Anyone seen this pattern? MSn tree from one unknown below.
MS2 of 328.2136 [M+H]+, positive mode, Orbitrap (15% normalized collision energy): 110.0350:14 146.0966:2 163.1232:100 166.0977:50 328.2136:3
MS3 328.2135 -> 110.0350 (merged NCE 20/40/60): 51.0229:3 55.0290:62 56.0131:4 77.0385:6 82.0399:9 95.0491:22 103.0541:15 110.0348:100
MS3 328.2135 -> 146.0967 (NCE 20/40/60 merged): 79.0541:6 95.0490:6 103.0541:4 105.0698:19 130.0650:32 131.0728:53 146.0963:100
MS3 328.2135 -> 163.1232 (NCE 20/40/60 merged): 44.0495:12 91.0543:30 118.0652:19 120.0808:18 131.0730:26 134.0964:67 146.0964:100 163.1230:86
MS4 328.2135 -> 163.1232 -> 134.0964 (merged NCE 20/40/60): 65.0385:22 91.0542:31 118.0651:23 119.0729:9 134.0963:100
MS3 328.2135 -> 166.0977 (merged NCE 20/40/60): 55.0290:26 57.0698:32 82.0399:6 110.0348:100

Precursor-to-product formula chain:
C18H26N5O+ -(C14H22N2)-> C4H4N3O+
C18H26N5O+ -(C8H14N4O)-> C10H12N+
C18H26N5O+ -(C8H11N3O)-> C10H15N2+ -(CH3N)-> C9H12N+
C18H26N5O+ -(C10H14N2)-> C8H12N3O+
Formula	C18H25N5O
Smiles	CN1CCN(C(=O)Nc2cnn(C(C)(C)C)c2)Cc2ccccc21
Name	N-(1-tert-butyl-1H-pyrazol-4-yl)-1-methyl-2,3,4,5-tetrahydro-1H-1,4-benzodiazepine-4-carboxamide
